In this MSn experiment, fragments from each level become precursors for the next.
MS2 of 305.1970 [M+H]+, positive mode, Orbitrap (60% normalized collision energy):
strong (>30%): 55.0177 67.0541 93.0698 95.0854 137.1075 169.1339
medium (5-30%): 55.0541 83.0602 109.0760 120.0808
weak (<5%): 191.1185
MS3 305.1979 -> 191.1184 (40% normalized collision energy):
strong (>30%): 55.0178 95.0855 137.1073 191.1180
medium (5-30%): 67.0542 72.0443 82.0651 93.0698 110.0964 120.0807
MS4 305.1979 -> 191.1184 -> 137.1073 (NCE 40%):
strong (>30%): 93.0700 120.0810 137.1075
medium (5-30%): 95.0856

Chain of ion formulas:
C16H25N4O2+ -(C5H10N2O)-> C11H15N2O+ -(C3H2O)-> C8H13N2+
1. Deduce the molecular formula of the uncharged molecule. C16H24N4O2
2. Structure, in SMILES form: C1CCCCC1(COC)c1noc(CCn2cc(C)cn2)n1
